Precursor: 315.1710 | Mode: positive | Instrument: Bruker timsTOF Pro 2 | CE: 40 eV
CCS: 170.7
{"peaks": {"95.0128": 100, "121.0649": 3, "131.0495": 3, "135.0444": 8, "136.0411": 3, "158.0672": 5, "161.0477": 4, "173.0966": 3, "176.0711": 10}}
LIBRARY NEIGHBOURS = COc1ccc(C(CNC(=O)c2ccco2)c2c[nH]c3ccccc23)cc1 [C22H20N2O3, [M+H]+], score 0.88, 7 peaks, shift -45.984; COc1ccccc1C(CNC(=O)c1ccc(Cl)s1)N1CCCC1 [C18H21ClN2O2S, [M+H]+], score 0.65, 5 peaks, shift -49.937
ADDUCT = [M+H]+
NEUTRAL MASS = 314.1630
FORMULA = C18H22N2O3
FRAGMENTS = 176.0711 C10H10NO2+, 161.0477 C9H7NO2+, 121.0649 C8H9O+, 95.0128 C5H3O2+
SMILES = COc1ccccc1C(CNC(=O)c1ccco1)N1CCCC1
NAME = N-[2-(2-methoxyphenyl)-2-(pyrrolidin-1-yl)ethyl]furan-2-carboxamide
